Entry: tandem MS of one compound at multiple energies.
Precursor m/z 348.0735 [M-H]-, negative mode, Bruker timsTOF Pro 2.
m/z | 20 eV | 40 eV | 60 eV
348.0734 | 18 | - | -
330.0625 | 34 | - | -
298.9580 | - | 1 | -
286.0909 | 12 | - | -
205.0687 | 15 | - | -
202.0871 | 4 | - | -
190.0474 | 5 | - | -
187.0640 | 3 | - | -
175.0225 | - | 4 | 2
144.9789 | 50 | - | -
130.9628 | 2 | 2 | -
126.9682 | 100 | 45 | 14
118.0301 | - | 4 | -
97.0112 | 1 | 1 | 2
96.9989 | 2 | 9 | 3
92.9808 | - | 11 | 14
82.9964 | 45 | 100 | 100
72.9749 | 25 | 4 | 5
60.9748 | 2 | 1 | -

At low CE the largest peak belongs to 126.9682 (C5H3S2-); by high CE, 82.9964 (C4H3S-) is largest.
1. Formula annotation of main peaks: 330.0625 C17H16NO2S2-; 144.9789 C5H5OS2-; 126.9682 C5H3S2-; 82.9964 C4H3S-; 72.9749 C2HOS-
2. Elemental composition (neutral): C17H19NO3S2
3. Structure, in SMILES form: COc1ccc(C(NC(=O)CS(=O)c2cccs2)C2CC2)cc1
